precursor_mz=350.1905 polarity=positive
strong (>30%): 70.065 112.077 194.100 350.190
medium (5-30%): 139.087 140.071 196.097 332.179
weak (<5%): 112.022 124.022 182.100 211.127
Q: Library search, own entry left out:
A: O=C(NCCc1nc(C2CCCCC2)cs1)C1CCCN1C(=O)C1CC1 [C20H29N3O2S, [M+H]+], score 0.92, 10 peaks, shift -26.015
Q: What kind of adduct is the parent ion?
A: [M+H]+
Q: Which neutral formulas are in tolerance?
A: C15H28FN3O3S (-0.9 ppm), C16H21F2N7 (+1.6 ppm), C18H27N3O2S (+2.4 ppm), C12H27ClF3N5O (-6.9 ppm), C15H28F5NS (-8.7 ppm); 38 CHNOPSFCl formulas within 10 ppm
Q: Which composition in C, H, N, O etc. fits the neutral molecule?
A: C18H27N3O2S
Q: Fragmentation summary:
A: 194.100 C11H16NS+; 140.071 C7H10NO2+; 139.087 C7H11N2O+; 112.077 C6H10NO+; 70.065 C4H8N+
Q: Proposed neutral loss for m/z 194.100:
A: C7H12N2O2
Q: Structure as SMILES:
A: CC(=O)N1CCCC1C(=O)NCCc1nc(C2CCCCC2)cs1
Q: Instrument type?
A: Bruker timsTOF Pro 2
Q: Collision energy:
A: stepped 20/40/60 eV
Q: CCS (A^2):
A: 181.1
